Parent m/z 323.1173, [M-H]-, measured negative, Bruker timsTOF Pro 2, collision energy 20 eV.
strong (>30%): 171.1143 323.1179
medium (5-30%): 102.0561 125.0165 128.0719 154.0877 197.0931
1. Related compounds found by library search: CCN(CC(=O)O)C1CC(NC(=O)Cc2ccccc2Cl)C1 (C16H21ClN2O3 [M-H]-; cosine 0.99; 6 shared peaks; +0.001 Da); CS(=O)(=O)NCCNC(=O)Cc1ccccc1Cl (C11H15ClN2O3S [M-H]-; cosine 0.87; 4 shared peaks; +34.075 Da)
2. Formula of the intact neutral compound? C16H21ClN2O3
3. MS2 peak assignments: 197.0931 C9H13N2O3-; 171.1143 C8H15N2O2-; 154.0877 C8H12NO2-; 125.0165 C7H6Cl-; 102.0561 C4H8NO2-
4. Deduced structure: CCN(CC(=O)O)C1CC(NC(=O)Cc2cccc(Cl)c2)C1
